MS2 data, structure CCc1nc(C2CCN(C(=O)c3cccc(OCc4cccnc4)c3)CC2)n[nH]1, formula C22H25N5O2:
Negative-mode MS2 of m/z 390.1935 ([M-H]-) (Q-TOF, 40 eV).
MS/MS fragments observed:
strong (>30%): 177.115 [C9H13N4-] 297.137 [C16H17N4O2-]
medium (5-30%): 92.027 [C4H2N3-] 150.103 [C8H12N3-] 390.194 [C22H24N5O2-]
weak (<5%): 122.074 [C6H8N3-] 148.040 [C8H6NO2-] 148.088 [C8H10N3-]
CCS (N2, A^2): 195.0
